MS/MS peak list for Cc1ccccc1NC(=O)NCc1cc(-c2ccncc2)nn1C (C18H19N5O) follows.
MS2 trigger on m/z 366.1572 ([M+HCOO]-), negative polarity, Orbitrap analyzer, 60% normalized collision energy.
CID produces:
(106.0657 100)
(44.9977 14)
(54.0344 14)
(158.0718 12)
